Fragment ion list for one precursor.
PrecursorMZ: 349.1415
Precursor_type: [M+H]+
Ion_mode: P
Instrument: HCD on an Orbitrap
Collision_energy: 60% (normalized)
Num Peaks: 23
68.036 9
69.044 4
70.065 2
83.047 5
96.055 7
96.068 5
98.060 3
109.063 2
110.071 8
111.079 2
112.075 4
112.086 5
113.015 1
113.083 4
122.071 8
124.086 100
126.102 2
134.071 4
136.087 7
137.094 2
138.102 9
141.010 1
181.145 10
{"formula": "C17H21ClN4O2", "smiles": "CCn1ccnc1N1CCN(C(=O)COc2ccc(Cl)cc2)CC1"}
